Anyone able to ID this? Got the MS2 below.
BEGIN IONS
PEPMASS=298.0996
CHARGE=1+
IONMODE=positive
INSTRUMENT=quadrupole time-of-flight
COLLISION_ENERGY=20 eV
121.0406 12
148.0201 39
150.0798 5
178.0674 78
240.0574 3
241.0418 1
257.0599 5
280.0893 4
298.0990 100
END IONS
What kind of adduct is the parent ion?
[M+H]+
Elemental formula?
C16H12FN3O2
2D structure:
CC1CN(C(=O)c2cccc(F)c2C#N)c2cccnc2O1
